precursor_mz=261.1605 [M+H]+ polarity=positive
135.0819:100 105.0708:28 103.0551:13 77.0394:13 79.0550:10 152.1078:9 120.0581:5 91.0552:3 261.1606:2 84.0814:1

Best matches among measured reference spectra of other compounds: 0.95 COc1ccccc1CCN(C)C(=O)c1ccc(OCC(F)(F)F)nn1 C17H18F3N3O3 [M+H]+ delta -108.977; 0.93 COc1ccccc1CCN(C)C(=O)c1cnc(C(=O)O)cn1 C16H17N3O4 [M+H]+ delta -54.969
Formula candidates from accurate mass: C8H20N8S (+0.2 ppm), C12H21FN2O3 (-1.5 ppm), C15H20N2O2 (+2.9 ppm), C13H25O3P (-3.5 ppm); 8 CHNOPSFCl formulas within 10 ppm
Anyone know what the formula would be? C15H20N2O2
Write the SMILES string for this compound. C#CC(CC)NC(=O)NCCc1ccccc1OC
MS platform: Bruker timsTOF Pro 2
Collision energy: 20/40/60 eV combined
Collision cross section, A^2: 159.7
